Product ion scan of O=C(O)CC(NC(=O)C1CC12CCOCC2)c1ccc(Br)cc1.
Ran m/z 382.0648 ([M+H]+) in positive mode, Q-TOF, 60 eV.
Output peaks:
77.0390 999
78.0469 40
79.0544 49
91.0544 800
93.0702 243
102.0470 53
156.9656 231
180.9657 67
183.9749 89
184.9605 414
208.9595 68
CCS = 180.0
